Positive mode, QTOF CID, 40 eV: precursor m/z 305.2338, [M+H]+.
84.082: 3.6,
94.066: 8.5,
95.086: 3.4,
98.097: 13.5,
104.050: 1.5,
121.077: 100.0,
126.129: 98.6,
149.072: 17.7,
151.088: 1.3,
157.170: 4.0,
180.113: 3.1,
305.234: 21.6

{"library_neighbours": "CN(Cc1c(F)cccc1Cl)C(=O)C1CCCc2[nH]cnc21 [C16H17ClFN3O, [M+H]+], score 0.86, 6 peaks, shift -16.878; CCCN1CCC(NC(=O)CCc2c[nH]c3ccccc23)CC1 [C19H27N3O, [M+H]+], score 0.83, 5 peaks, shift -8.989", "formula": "C17H28N4O", "name": "N-methyl-N-[2-(1-methylpiperidin-2-yl)ethyl]-4,5,6,7-tetrahydro-1H-indazole-5-carboxamide", "smiles": "CN(CCC1CCCCN1C)C(=O)C1CCc2[nH]ncc2C1"}
